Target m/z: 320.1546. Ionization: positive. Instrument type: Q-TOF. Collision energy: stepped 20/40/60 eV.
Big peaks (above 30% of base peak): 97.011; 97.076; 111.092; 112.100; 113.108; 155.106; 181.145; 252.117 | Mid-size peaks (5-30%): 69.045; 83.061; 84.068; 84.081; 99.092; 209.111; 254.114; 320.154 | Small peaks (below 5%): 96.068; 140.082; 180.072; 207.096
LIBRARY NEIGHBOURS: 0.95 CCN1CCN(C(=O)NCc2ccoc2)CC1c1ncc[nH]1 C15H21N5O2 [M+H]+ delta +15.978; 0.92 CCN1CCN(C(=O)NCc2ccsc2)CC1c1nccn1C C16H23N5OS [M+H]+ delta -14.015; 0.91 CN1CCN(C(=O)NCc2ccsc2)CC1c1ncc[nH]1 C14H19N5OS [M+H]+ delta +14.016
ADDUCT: [M+H]+
FORMULA: C15H21N5OS
FRAGMENTS: 252.117 C12H18N3OS+, 181.145 C9H17N4+, 155.106 C7H13N3O+, 113.108 C6H13N2+, 112.100 C6H12N2+, 111.092 C6H11N2+, 97.076 C5H9N2+, 97.011 C5H5S+
SMILES: CCN1CCN(C(=O)NCc2ccsc2)CC1c1ncc[nH]1
